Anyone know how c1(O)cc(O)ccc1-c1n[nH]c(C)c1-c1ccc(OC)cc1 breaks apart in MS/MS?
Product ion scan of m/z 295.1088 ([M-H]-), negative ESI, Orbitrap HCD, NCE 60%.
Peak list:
HIGH (30-100%): 237.0574, 279.0764 [C16H11N2O3-] | MID (5-30%): 197.0710, 209.0603, 223.0855, 252.0891 [C15H12N2O2-], 280.0841 [C16H12N2O3-]
